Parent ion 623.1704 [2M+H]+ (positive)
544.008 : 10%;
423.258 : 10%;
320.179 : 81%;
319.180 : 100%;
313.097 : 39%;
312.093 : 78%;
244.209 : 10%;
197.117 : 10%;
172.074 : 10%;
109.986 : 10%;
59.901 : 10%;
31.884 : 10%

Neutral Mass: 311.0827
Formula: C14H17NO5S
Fragments: 172.074 C11H10NO+
Smiles: O=C(Cc1cccc(C(=O)O)c1)NC1CCCS(=O)(=O)C1
Instrument: Bruker timsTOF Pro 2
Collision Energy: stepped 20/40/60 eV
Ccs: 231.3
